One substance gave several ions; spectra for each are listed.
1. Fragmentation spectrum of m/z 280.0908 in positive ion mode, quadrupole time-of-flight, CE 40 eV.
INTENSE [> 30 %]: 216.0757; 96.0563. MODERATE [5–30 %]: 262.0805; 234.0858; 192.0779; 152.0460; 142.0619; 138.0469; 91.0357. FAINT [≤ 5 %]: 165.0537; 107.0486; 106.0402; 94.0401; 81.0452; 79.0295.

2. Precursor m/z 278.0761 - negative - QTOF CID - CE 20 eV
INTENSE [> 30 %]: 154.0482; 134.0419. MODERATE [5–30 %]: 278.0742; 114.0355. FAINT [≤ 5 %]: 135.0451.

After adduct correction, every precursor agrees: 279.0835 from 280.0908 as [M+H]+, 279.0834 from 278.0761 as [M-H]-.
{"formula": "C10H12F3N3O3", "fragments": "from the [M-H]- precursor, 154.0482 C5H7F3NO-; 134.0419 C5H6F2NO-", "smiles": "CC(CC(=O)Nc1ccn(CC(=O)O)n1)C(F)(F)F"}
